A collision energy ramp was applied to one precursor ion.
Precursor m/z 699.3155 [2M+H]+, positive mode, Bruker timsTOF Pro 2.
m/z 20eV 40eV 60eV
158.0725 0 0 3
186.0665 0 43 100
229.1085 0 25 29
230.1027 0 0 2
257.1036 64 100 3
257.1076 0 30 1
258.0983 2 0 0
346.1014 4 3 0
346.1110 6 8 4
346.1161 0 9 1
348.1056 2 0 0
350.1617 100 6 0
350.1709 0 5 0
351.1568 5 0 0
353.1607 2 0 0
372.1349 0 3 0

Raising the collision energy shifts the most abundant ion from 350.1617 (C19H20N5O2+) to 186.0665 (C10H8N3O+).
- List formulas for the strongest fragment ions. 350.1617 C19H20N5O2+, 257.1036 C13H13N4O2+, 229.1085 C12H13N4O+, 186.0665 C10H8N3O+
- What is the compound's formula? C19H19N5O2
- Structure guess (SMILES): Cc1nc(-c2cccc(C(=O)NC(C)C(=O)Nc3ccccc3)c2)n[nH]1
